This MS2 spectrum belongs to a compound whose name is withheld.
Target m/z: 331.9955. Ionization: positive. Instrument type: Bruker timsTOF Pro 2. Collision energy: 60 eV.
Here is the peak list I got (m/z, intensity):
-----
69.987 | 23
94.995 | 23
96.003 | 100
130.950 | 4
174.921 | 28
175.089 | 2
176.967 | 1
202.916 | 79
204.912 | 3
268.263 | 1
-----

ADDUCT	[M+H]+
FORMULA	C12H14BrNO3S
SMILES	Cc1sc(C(=O)N2CCCCC2C(=O)O)cc1Br
